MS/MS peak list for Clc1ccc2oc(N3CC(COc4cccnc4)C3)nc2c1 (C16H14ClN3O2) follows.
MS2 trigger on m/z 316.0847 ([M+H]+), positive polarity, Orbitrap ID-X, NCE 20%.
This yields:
below 5%: [181.017 [C8H6ClN2O+] 146.060 [C9H8NO+] 136.076 [C8H10NO+] 133.052 96.044 [C5H6NO+]]
5-30%: [299.058 [C16H12ClN2O2+] 221.048 [C11H10ClN2O+]]
above 30% of base peak: [316.085 [C16H15ClN3O2+] 148.076 [C9H10NO+]]
